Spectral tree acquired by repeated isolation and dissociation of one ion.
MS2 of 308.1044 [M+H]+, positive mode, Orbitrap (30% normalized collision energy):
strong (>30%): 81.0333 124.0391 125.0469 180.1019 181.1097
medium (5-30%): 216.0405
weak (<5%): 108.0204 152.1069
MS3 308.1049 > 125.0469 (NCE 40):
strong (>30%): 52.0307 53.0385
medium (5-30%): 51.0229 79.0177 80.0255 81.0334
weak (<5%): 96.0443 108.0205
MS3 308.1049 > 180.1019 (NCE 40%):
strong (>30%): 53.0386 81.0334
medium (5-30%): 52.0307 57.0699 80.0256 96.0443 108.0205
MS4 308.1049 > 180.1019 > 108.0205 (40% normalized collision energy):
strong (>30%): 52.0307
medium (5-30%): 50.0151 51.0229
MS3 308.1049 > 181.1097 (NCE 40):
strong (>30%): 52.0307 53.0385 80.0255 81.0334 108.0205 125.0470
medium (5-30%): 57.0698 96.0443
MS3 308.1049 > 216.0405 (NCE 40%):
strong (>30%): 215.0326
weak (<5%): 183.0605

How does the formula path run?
C16H19ClNO3+ -(C10H12ClO)-> C6H7NO2+
C16H19ClNO3+ -(C6H5ClO)-> C10H14NO2+ -(C4H10N)-> C6H4O2+
C16H19ClNO3+ -(C6H4ClO)-> C10H15NO2+
FORMULA: C16H18ClNO3
SMILES: CCC(C)NC(=O)c1ccc(COc2ccc(Cl)cc2)o1
